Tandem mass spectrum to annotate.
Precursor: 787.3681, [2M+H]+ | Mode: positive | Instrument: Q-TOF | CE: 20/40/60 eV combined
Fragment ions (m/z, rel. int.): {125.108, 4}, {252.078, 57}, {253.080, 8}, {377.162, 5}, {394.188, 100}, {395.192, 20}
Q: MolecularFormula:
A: C21H23N5O3
Q: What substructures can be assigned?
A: amide; benzene ring; pyridine; piperidine; imidazole
Q: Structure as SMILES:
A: Cn1c(=O)[nH]c2ncc(-c3cccc(C(=O)N4CCCC(CC(N)=O)C4)c3)cc21
